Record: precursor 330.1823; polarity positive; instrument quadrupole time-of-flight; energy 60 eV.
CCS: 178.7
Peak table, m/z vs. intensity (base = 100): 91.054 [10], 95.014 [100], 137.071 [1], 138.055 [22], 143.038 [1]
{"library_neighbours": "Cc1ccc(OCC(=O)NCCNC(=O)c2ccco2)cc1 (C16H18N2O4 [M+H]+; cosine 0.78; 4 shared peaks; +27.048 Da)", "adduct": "[M+H]+", "candidate_formulas": "C17H28ClNO3 (-2.3 ppm), C18H23N3O3 (+3.3 ppm), C12H25F2N3O5 (-3.7 ppm), C14H29ClFNO4 (-5.7 ppm), C13H23F4N3O2 (+7.2 ppm); 35 CHNOPSFCl formulas within 10 ppm", "formula": "C18H23N3O3", "fragments": "138.055 C7H8NO2+; 95.014 C5H3O2+; 91.054 C7H7+", "diagnostic_ions": "91.054 = benzyl/tropylium", "smiles": "CC(CCc1ccccc1)NC(=O)NCCNC(=O)c1ccco1"}
